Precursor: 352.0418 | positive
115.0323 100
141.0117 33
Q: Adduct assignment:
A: [M+H]+
Q: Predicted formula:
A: C14H13N3O4S2
Q: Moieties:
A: amide, sulfonamide, benzene ring, thiazole
Q: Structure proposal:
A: Cc1cnc(NC(=O)C2=C(O)c3ccccc3S(=O)(=O)N2C)s1
Q: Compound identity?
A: meloxicam
Q: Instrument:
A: Orbitrap ID-X
Q: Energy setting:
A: NCE 30%
